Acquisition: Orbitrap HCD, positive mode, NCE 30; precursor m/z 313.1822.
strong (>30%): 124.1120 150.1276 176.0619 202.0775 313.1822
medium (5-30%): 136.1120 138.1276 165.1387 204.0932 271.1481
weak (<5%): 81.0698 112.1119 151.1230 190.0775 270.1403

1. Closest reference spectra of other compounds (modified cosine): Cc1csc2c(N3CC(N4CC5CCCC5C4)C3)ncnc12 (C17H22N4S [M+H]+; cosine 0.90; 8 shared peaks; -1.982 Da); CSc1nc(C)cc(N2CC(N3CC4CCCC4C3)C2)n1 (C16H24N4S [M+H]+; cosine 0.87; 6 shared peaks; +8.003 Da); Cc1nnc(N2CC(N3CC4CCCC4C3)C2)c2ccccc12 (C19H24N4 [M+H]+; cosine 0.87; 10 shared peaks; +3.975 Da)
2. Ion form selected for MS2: [M+H]+
3. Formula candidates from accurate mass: C18H21FN4 (-0.3 ppm), C12H29ClN4OS (-0.4 ppm), C17H25FO4 (+4.0 ppm); 13 CHNOPSFCl formulas within 5 ppm
4. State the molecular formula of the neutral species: C18H21FN4
5. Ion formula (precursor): C18H22FN4+
6. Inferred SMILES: Fc1ccc2ncnc(N3CC(N4CC5CCCC5C4)C3)c2c1
7. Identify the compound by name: 6-fluoro-4-(3-{octahydrocyclopenta[c]pyrrol-2-yl}azetidin-1-yl)quinazoline
